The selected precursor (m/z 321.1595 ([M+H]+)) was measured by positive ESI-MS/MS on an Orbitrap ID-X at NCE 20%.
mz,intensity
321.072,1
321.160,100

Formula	C20H20N2O2
